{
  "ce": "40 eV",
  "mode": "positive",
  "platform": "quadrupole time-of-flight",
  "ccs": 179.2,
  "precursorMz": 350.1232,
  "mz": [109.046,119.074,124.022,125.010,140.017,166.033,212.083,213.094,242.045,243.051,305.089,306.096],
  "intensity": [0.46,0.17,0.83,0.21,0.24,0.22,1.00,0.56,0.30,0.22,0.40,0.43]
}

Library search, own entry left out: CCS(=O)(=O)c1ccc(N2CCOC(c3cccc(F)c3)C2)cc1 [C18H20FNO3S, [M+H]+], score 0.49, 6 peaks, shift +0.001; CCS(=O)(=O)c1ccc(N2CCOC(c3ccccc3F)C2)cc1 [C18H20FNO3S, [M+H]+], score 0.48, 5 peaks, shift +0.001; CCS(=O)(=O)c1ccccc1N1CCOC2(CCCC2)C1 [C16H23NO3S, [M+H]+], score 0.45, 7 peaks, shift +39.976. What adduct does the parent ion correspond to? [M+H]+. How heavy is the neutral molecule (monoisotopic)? 349.1148. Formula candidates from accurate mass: C18H20FNO3S (+3.2 ppm), C10H16FN7O6 (+3.8 ppm), C18H15N5O3 (-4.5 ppm); 76 CHNOPSFCl formulas within 10 ppm. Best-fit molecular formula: C18H20FNO3S. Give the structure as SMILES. CCS(=O)(=O)c1ccccc1N1CCOC(c2cccc(F)c2)C1.
